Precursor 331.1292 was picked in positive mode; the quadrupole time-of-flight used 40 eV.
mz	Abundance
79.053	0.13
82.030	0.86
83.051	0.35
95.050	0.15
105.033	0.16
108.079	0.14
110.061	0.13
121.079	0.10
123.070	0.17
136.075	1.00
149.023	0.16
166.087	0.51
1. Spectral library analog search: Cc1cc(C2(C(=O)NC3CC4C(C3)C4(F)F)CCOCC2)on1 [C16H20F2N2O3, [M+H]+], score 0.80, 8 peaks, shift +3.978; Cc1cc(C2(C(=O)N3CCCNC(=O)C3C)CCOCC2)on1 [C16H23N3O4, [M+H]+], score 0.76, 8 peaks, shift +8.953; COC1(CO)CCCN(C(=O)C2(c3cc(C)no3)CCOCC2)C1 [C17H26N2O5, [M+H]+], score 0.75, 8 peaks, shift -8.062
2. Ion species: [M+H]+
3. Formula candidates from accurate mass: C17H18N2O5 (+1.1 ppm), C18H19FN2OS (+5.2 ppm), C9H23ClN6O3S (-6.6 ppm), C11H23ClN2O7 (+7.7 ppm), C15H17F3N2O3 (+8.5 ppm); 65 CHNOPSFCl formulas within 10 ppm
4. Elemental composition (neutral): C17H18N2O5
5. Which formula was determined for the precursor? C17H19N2O5+
6. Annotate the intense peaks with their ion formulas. 166.087 C9H12NO2+, 149.023 C8H5O3+, 136.075 C8H10NO+, 123.070 C7H9NO+, 105.033 C7H5O+, 95.050 C6H7O+, 83.051 C5H7O+, 82.030 C4H4NO+
7. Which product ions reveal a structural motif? 105.033 = benzoyl
8. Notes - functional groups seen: carboxylic acid, amide, benzene ring
9. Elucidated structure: Cc1cc(C2(NC(=O)c3cccc(C(=O)O)c3)CCOCC2)on1
10. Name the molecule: 3-{[4-(3-methyl-1,2-oxazol-5-yl)oxan-4-yl]carbamoyl}benzoic acid
